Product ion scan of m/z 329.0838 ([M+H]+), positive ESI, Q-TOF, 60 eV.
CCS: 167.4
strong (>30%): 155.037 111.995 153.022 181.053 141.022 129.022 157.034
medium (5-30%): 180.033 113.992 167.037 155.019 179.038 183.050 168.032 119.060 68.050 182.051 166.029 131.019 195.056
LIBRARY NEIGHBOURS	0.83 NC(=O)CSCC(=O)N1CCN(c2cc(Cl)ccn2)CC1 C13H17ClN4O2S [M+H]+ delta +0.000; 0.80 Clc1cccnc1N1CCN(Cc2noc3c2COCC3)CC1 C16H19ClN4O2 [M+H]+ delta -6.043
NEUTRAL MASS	328.0761
FORMULA	C13H17ClN4O2S
SMILES	NC(=O)CSCC(=O)N1CCN(c2ccc(Cl)cn2)CC1
